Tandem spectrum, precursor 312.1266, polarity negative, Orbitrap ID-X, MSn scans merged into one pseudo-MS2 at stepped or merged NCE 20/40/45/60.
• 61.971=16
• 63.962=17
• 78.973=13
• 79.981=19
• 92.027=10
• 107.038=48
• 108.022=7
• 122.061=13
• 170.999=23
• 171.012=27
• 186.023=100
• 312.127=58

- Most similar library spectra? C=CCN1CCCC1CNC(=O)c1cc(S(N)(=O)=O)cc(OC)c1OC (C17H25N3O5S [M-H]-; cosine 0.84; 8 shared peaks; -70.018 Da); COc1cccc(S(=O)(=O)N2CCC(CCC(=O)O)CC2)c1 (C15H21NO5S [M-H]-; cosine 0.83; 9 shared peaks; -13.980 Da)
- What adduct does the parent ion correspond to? [M-H]-
- From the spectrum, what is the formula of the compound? C15H23NO4S
- The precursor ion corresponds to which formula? C15H22NO4S-
- Fragmentation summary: 186.023 C7H8NO3S-; 171.012 C7H7O3S-; 170.999 C6H5NO3S-; 92.027 C6H4O-; 79.981 H2NO2S-; 78.973 HNO2S-; 63.962 O2S-; 61.971 NOS-
- Candidate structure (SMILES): COc1cccc(S(=O)(=O)NCC(O)C2CCCCC2)c1
